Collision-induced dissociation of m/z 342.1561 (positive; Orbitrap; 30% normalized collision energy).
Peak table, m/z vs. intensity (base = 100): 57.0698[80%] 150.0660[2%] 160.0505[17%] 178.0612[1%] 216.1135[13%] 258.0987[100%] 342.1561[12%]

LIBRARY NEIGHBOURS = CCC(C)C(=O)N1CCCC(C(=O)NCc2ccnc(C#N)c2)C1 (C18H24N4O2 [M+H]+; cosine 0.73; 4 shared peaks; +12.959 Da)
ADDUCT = [M+H]+
FORMULA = C17H19N5O3
PRECURSOR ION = C17H20N5O3+
FRAGMENTS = 258.0987 C12H12N5O2+, 216.1135 C12H14N3O+, 160.0505 C8H6N3O+, 57.0698 C4H9+
GROUPS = amide; furan; pyrazole; pyrimidine
SMILES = Cc1cc(=O)nc(-n2nc(-c3ccco3)cc2NC(=O)C(C)(C)C)[nH]1
